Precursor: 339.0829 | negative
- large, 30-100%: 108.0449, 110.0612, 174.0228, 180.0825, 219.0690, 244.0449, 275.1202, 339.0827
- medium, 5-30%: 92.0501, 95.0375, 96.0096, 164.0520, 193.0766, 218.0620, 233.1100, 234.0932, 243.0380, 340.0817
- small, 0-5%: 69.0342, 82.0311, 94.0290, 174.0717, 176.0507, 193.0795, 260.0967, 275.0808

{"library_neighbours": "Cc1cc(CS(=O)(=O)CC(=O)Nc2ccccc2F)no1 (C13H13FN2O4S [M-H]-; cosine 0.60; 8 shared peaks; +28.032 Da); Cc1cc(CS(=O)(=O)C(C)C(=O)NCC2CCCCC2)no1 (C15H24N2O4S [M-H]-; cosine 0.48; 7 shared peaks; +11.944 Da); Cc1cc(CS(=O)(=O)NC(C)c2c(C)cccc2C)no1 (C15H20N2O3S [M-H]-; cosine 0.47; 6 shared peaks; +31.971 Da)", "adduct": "[M-H]-", "formula": "C15H17FN2O4S", "fragments": "244.0449 C10H11FNO3S-; 180.0825 C10H11FNO-; 174.0228 C6H8NO3S-", "name": "N-[1-(4-fluorophenyl)ethyl]-2-[(5-methyl-1,2-oxazol-3-yl)methanesulfonyl]acetamide", "smiles": "Cc1cc(CS(=O)(=O)CC(=O)NC(C)c2ccc(F)cc2)no1", "instrument": "Bruker timsTOF Pro 2", "collision_energy": "20 eV", "ccs": "175.4"}
